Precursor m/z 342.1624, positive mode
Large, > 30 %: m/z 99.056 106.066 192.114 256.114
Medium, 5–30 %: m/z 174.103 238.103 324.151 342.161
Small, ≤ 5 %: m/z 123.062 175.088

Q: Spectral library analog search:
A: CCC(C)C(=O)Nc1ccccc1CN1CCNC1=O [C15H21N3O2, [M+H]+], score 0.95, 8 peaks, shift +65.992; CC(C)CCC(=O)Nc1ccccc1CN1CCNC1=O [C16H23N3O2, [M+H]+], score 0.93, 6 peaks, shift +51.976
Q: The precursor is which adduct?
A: [M+H]+
Q: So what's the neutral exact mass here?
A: 341.1540
Q: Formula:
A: C19H20FN3O2
Q: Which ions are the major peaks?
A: 324.151 C19H19FN3O+; 256.114 C16H15FNO+; 238.103 C16H13FN+; 174.103 C10H12N3+; 99.056 C4H7N2O+
Q: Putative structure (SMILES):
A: O=C(CCc1cccc(F)c1)Nc1ccccc1CN1CCNC1=O
Q: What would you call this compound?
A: 3-(3-fluorophenyl)-N-{2-[(2-oxoimidazolidin-1-yl)methyl]phenyl}propanamide
Q: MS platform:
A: Bruker timsTOF Pro 2
Q: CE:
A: 20 eV
Q: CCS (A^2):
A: 172.2
